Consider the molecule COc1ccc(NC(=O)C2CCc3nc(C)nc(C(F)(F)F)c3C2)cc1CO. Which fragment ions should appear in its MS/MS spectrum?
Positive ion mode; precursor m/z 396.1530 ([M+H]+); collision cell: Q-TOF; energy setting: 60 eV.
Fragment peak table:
215.080 100 C10H10F3N2+; 213.065 32;
200.057 20 C9H7F3N2+; 195.074 23;
174.053 18 C8H7F3N+; 154.047 17;
146.084 7 C9H10N2+; 145.077 7;
134.041 7; 127.036 9;
118.066 7; 106.066 16;
104.050 6 C7H6N+; 93.057 6 C6H7N+;
79.055 5 C6H7+; 77.039 7 C6H5+
Ion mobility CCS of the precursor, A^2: 194.9
